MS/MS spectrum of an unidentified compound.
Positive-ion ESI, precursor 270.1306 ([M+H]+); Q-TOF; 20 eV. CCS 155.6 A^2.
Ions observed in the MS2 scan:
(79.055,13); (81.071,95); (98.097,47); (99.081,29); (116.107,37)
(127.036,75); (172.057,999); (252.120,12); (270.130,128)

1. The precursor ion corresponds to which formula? C14H18F2NO2+
2. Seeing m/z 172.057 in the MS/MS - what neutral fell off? C6H10O
3. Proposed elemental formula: C14H17F2NO2
4. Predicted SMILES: CC(CO)(NC(=O)Cc1cccc(F)c1F)C1CC1
5. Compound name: N-(2-cyclopropyl-1-hydroxypropan-2-yl)-2-(2,3-difluorophenyl)acetamide
